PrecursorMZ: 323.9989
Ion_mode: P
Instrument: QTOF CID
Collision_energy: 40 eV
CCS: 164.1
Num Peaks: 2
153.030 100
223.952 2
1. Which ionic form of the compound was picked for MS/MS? [M+H]+
2. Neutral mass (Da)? 322.9906
3. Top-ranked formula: C12H10BrN3O3
4. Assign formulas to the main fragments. 153.030 C6H5N2O3+
5. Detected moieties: amide, benzene ring, pyrimidine, aryl bromide
6. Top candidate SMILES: Cn1cc(C(=O)Nc2cccc(Br)c2)c(=O)[nH]c1=O
